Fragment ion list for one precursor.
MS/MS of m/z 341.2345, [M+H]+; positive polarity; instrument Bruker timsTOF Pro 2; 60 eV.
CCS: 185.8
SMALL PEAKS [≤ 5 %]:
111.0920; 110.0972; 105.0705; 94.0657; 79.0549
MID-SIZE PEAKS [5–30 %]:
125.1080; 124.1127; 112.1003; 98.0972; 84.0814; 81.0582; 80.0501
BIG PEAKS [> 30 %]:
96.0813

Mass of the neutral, [M+H]+ basis: 341.2345 - 1.0073 = 340.2272 Da
20 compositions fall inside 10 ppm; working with C20H28N4O (+2.7 ppm; RDBE 9).
Proposed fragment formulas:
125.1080 C7H13N2+, loss of C13H16N2O
124.1127 C8H14N+, loss of C12H15N3O
112.1003 C6H12N2+, loss of C14H17N2O
111.0920 C6H11N2+, loss of C14H18N2O
98.0972 C6H12N+, loss of C14H17N3O
96.0813 C6H10N+, loss of C14H19N3O
84.0814 C5H10N+, loss of C15H19N3O
81.0582 C5H7N+, loss of C15H22N3O
80.0501 C5H6N+, loss of C15H23N3O
Product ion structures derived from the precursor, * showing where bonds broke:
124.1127 *C(C)CC(*)N1CCCC1
We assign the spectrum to 5'-methyl-1'-({5-[(2-methylphenyl)methyl]-1,3,4-oxadiazol-2-yl}methyl)-1,3'-bipyrrolidine, formula C20H28N4O, SMILES Cc1ccccc1Cc1nnc(CN2CC(N3CCCC3)CC2C)o1.
